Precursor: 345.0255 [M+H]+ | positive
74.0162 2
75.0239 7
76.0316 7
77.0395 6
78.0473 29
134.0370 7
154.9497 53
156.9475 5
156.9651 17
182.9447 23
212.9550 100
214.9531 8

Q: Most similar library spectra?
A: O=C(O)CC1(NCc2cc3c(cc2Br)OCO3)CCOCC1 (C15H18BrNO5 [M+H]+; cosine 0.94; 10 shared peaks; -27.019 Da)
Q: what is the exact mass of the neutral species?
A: 344.0172
Q: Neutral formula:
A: C13H14BrFN2O3
Q: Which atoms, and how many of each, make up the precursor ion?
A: C13H15BrFN2O3+
Q: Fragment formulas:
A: 212.9550 C8H6BrO2+; 156.9651 C6H6Br+; 154.9497 C6H4Br+
Q: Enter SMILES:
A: c1(Br)cc2c(cc1CN1CC(F)CC1C(N)=O)OCO2
Q: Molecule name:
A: (2S,4R)-1-[(6-bromo-1,3-dioxaindan-5-yl)methyl]-4-fluoropyrrolidine-2-carboxamide
Q: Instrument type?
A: Bruker timsTOF Pro 2
Q: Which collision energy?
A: 60 eV
Q: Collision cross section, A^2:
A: 162.1
